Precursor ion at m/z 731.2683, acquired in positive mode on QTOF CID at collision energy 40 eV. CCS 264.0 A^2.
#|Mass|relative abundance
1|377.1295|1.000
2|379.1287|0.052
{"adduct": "[2M+Na]+", "formula": "C20H22N2O2S", "precursor_ion": "C40H44N4NaO4S2+", "fragments": "377.1295 C20H22N2NaO2S+"}
